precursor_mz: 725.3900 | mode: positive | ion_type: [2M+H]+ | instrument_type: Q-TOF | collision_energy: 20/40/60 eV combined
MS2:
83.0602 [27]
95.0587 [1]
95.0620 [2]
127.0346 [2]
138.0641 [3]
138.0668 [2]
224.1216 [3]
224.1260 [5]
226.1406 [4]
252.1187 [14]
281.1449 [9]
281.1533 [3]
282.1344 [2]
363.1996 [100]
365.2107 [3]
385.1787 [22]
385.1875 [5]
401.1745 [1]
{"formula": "C19H24F2N4O", "fragments": "363.1996 C19H25F2N4O+; 226.1406 C13H18F2N+; 83.0602 C4H7N2+", "groups": "urea; benzene ring; piperidine; pyrazole; aryl fluoride", "smiles": "Cn1cc(CNC(=O)N2CCC(CCc3ccc(F)cc3F)CC2)cn1", "name": "4-[2-(2,4-difluorophenyl)ethyl]-N-[(1-methyl-1H-pyrazol-4-yl)methyl]piperidine-1-carboxamide"}
